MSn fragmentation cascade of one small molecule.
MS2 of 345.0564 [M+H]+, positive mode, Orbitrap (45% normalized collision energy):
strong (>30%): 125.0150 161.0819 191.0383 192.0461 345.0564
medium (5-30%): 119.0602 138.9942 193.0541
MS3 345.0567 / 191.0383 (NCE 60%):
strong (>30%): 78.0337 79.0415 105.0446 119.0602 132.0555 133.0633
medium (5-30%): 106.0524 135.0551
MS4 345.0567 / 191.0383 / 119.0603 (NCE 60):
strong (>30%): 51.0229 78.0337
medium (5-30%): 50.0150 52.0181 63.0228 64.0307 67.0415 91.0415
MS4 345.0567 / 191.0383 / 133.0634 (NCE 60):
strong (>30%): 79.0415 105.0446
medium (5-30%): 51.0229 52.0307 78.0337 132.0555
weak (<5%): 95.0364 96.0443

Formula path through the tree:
C16H14ClN4OS+, minus C8H7ClO gives C8H7N4S+
Q: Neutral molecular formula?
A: C16H13ClN4OS
Q: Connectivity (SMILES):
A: Cn1c(SCC(=O)c2ccc(Cl)cc2)nnc1-c1cccnc1
